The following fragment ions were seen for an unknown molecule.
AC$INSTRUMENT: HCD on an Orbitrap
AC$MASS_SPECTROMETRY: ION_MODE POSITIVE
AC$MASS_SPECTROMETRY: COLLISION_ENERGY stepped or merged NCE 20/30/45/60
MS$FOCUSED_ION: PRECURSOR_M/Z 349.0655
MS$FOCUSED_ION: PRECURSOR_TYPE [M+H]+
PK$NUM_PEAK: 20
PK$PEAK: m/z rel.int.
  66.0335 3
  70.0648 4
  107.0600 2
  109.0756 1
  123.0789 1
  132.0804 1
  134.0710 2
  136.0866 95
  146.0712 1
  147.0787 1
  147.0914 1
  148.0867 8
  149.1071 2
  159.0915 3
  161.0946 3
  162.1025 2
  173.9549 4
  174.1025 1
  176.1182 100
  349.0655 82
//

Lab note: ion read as [M+H]+, so M = 349.0655 - 1.0073 = 348.0582 Da.
The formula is C15H17BrN4O (-1.0 ppm, RDBE 9).
Peak-by-peak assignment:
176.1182 C10H14N3+, loss of C5H4BrNO
173.9549 C5H5BrNO+, loss of C10H13N3
159.0915 C10H11N2+, loss of C5H7BrN2O
148.0867 C8H10N3+, loss of C7H8BrNO
136.0866 C7H10N3+, loss of C8H8BrNO
70.0648 C4H8N+, loss of C11H10BrN3O; pyrrolinium (proline/pyrrolidine immonium)
66.0335 C4H4N+, loss of C11H14BrN3O
Verdict: Cc1ncnc(N2CCC(Oc3ccncc3Br)C2)c1C (formula C15H17BrN4O).
